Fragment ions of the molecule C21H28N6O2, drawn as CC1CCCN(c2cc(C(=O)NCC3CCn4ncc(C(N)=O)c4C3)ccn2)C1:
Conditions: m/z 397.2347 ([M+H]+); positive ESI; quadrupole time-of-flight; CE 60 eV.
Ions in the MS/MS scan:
strong at m/z 131.0621 [C8H7N2+]; 145.0768 [C9H9N2+]; 146.0958 [C10H12N+]; 148.1123; 161.0712 [C9H9N2O+]; 173.1076 [C11H13N2+].
medium at m/z 118.0615; 130.0602; 132.0697 [C8H8N2+]; 133.0401 [C7H5N2O+]; 158.0853 [C10H10N2+]; 175.1230 [C11H15N2+].
CCS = 198.5
